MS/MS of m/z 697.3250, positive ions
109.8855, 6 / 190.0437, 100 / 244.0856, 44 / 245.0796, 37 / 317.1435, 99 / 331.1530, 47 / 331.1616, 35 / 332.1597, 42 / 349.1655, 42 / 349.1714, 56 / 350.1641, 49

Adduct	[2M+H]+
Formula	C17H21FN4O3
Instrument	Bruker timsTOF Pro 2
Collision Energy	60 eV
Ccs	253.2
